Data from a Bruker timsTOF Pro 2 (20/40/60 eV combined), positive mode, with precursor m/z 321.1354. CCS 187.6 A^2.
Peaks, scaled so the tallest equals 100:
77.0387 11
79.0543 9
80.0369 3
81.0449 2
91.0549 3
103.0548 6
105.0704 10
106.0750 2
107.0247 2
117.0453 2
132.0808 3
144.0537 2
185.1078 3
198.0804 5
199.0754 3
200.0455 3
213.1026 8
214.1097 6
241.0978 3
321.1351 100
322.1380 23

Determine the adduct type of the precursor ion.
[M+H]+
Formula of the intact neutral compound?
C18H16N4O2
Suggested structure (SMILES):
Cc1ccc(Oc2ccc(NC(=O)c3ccnnc3)cn2)cc1C
